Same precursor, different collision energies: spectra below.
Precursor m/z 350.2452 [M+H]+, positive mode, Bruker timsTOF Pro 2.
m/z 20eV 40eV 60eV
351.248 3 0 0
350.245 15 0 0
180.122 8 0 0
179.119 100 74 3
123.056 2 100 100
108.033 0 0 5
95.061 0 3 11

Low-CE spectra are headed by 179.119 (C10H15N2O+); high-CE spectra are headed by 123.056 (C6H7N2O+).
FORMULA: C19H31N3O3
SMILES: CCc1c(C(=O)N2CCC(C(=O)OC)C2C(C)C)cnn1CC(C)C
